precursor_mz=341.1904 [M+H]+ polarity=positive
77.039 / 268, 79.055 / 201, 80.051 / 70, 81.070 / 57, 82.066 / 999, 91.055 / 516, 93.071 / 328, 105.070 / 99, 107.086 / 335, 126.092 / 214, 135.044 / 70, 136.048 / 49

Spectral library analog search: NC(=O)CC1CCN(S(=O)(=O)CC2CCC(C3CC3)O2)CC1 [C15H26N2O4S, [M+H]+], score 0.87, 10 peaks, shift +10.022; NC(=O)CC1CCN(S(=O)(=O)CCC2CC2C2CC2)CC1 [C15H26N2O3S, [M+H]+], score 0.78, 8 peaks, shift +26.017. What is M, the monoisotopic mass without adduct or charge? 340.1821. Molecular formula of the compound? C17H28N2O3S. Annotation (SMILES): CC1(C)C2CCC13CS(=O)(=O)N(CC1CCNC(=O)CC1)C3C2. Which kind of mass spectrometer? Bruker timsTOF Pro 2. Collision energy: 60 eV. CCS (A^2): 174.4.
